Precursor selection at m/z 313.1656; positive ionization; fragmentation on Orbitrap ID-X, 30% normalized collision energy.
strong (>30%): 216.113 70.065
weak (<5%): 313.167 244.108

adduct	[M+H]+
candidate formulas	C17H28OS2 (+0.5 ppm), C17H20N4O2 (-1.0 ppm), C14H26F2O3S (+4.0 ppm); 17 CHNOPSFCl formulas within 5 ppm
formula	C17H20N4O2
smiles	CCc1cc(=O)nc(-c2cccc(NC(=O)C3CCCN3)c2)[nH]1
